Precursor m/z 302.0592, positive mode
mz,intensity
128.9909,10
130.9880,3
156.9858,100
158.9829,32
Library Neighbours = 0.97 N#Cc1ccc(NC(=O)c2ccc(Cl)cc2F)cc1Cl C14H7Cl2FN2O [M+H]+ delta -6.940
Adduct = [M+H]+
Formula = C13H13ClFNO4
Smiles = O=C(O)CC1CN(C(=O)c2cc(Cl)ccc2F)CCO1
Instrument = Bruker timsTOF Pro 2
Collision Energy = 40 eV
Ccs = 161.2
